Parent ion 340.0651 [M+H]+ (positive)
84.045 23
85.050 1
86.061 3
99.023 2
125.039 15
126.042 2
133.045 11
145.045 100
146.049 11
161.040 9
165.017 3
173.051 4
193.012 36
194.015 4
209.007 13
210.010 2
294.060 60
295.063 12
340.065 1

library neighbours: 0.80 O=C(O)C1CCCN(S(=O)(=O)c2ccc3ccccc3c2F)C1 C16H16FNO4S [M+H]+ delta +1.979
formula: C15H14FNO5S
precursor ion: C15H15FNO5S+
fragments: 294.060 C14H13FNO3S+; 209.007 C10H6FO2S+; 193.012 C10H6FOS+; 165.017 C9H6FS+; 145.045 C10H6F+; 125.039 C10H5+; 86.061 C4H8NO+; 84.045 C4H6NO+
smiles: O=C(O)C1CN(S(=O)(=O)c2ccc3ccccc3c2F)CCO1
instrument: Bruker timsTOF Pro 2
collision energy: 20/40/60 eV combined
ccs: 167.6
